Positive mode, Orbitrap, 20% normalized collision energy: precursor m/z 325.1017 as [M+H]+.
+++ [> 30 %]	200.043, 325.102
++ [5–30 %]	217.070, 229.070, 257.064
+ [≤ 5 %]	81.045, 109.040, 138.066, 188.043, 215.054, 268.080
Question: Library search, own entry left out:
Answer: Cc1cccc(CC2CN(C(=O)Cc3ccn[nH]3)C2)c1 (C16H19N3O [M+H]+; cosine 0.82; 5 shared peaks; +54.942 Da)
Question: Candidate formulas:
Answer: C13H11F3N6O (-0.7 ppm), C9H17ClN6O5 (-1.5 ppm), C17H21ClO2S (-2.0 ppm), C10H18ClFN6OS (+2.7 ppm); 38 CHNOPSFCl formulas within 5 ppm
Question: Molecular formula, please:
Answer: C13H11F3N6O
Question: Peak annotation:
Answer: 257.064 C10H8F3N4O+, 217.070 C8H8F3N4+, 200.043 C8H5F3N3+
Question: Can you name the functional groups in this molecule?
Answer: amide; pyridine; imidazole; trifluoromethyl
Question: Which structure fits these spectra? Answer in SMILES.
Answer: O=C(Cn1ccnc1)NCc1nnc2cc(C(F)(F)F)ccn12
